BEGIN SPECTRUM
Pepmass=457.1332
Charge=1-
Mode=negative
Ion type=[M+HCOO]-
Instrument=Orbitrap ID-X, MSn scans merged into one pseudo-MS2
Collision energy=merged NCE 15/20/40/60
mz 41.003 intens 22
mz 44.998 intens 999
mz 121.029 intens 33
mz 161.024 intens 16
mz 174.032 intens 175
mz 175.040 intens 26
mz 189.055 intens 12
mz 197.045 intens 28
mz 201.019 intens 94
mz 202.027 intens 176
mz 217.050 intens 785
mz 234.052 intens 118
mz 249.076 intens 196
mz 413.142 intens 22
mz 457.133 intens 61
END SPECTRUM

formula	C19H24O10
smiles	COC(=O)CCc1cc2ccoc2c(OC)c1OC1OC(CO)C(O)C(O)C1O
name	Cnidioside B methyl ester
